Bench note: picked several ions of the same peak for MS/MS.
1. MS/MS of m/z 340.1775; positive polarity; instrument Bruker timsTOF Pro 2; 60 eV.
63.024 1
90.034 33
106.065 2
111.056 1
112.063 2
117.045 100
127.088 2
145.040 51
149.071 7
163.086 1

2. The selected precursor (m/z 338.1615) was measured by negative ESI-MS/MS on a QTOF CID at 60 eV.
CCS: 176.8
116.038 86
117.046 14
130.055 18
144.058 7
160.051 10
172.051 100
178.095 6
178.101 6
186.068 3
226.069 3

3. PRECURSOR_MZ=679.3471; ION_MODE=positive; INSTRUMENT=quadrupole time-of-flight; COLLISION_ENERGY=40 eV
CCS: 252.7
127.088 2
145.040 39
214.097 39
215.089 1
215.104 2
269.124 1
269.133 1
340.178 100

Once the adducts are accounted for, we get 339.1702 from 340.1775 as [M+H]+; 339.1688 from 338.1615 as [M-H]-; 339.1699 from 679.3471 as [2M+H]+.
FORMULA	C18H21N5O2
FRAGMENTS	from the [M+H]+ precursor, 149.071 C8H9N2O+; 145.040 C8H5N2O+; 117.045 C7H5N2+; 90.034 C6H4N+
SMILES	COc1c(C2CCCN2C(=O)c2cccc3[nH]ncc23)c(C)nn1C
